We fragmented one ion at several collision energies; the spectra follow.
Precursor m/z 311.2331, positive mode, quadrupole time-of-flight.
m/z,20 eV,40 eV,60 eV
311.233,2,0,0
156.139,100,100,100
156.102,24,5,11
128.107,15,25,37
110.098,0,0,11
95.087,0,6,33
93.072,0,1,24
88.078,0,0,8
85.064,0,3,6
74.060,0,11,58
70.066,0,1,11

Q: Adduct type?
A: [M+H]+
Q: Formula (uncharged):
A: C17H30N2O3
Q: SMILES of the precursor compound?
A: CC(NC(=O)C(C)(C)C)C(=O)N1CCOCC(C2CCC2)C1
